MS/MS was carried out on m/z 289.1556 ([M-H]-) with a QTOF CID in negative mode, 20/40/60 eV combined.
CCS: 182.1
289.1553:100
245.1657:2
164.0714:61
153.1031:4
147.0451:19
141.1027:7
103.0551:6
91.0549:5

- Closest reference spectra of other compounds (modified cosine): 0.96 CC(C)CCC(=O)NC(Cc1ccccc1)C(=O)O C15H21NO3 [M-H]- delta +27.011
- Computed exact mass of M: 290.1630
- Formula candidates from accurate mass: C16H22N2O3 (-0.6 ppm), C11H23ClN6O (+2.4 ppm), C9H22N8OS (-2.9 ppm), C10H23N6O2P (+3.0 ppm), C14H21F3N2O (+7.9 ppm); 15 CHNOPSFCl formulas within 10 ppm
- Formula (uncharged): C16H22N2O3
- Determine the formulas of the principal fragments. 164.0714 C9H10NO2-, 153.1031 C8H13N2O-, 147.0451 C9H7O2-, 141.1027 C7H13N2O-, 103.0551 C8H7-, 91.0549 C7H7-
- Translate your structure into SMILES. CC1CCCN1CC(=O)NC(Cc1ccccc1)C(=O)O
